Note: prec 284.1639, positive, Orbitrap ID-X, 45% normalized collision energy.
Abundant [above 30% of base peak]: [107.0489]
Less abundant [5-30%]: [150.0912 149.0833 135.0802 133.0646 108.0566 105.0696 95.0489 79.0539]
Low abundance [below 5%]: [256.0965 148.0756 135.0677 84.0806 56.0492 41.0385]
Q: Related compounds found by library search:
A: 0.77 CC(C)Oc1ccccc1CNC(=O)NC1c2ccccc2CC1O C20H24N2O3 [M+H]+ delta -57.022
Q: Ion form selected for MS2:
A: [M+H-H2O]+
Q: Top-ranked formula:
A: C18H23NO3
Q: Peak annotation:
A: 150.0912 C9H12NO+, 133.0646 C9H9O+, 107.0489 C7H7O+, 105.0696 C8H9+, 95.0489 C6H7O+
Q: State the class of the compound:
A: Benzenoids > Benzene and substituted derivatives > Phenylpropanes
Q: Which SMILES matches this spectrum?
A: CC(COc1ccccc1)NC(C)C(O)c1ccc(O)cc1
Q: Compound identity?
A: isoxsuprine
